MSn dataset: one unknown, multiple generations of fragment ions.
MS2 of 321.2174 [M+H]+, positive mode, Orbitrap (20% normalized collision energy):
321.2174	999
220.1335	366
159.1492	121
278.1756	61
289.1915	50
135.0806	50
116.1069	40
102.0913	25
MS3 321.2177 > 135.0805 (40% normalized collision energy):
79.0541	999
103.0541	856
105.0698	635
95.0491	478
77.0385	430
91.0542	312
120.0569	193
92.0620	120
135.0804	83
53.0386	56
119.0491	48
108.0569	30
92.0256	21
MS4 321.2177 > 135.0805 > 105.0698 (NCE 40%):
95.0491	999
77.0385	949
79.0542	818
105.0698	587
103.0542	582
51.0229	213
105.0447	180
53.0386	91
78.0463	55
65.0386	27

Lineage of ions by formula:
C18H29N2O3+ -(C9H18N2O2)-> C9H11O+ -(CH2O)-> C8H9+
formula	C18H28N2O3
smiles	COCCN1CCCN(C(=O)C(C)c2cccc(OC)c2)CC1
